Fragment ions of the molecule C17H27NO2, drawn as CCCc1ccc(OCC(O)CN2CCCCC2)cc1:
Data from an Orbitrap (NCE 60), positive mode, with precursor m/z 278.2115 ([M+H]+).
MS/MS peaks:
55.0540 : 41 "C4H7+"
70.0648 : 82 "C4H8N+"
84.0804 : 201 "C5H10N+"
98.0960 : 1000 "C6H12N+"
110.0962 : 57 "C7H12N+"
124.1117 : 273 "C8H14N+"
126.1275 : 61 "C8H16N+"
142.1223 : 79 "C8H16NO+"
